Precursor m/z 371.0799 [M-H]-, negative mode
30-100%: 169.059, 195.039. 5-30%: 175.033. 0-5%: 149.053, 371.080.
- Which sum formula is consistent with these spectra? C15H15F3N4O2S
- Which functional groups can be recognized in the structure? amide; urea; benzene ring; trifluoromethyl
- Which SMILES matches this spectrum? CC(NC(=O)Nc1csnc1-c1ccccc1)C(=O)NCC(F)(F)F
- MS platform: Bruker timsTOF Pro 2
- Collision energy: 20 eV
- Collision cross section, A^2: 179.2
